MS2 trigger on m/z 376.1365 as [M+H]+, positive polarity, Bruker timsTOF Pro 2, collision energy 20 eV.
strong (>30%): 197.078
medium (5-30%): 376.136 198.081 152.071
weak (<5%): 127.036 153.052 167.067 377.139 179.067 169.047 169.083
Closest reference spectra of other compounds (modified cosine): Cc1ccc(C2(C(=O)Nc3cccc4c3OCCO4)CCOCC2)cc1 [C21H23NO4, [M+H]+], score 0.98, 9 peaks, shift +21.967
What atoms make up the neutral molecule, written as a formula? C20H19F2NO4
MS2 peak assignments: 197.078 C11H11F2O+, 153.052 C9H7F2+, 127.036 C7H5F2+
The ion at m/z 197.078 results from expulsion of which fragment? C9H9NO3
Can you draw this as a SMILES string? O=C(Nc1cccc2c1OCCO2)C1(c2ccc(F)cc2F)CCOCC1
